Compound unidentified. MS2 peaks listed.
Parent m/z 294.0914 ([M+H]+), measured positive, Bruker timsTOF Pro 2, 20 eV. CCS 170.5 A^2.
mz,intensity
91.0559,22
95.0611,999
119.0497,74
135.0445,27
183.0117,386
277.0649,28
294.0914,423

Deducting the [M+H]+ adduct from the precursor gives 294.0914 - 1.0073 = 293.0841 Da.
Accurate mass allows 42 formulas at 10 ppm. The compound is C13H15N3O3S (+2.4 ppm, 8 rings plus double bonds).
Fragment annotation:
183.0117 C8H7O3S+, loss of C5H9N3
119.0497 C8H7O+, loss of C5H9N3O2S
95.0611 C5H7N2+, loss of C8H9NO3S
Fragmentation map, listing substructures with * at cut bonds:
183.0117 *S(=O)(=O)c1cccc2c1OCC2
119.0497 *c1cccc2c1OCC2
95.0611 *CCc1cn[nH]c1
The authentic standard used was N-[2-(1H-pyrazol-4-yl)ethyl]-2,3-dihydro-1-benzofuran-7-sulfonamide, C13H15N3O3S, SMILES O1CCc2cccc(S(=O)(=O)NCCc3cn[nH]c3)c21.
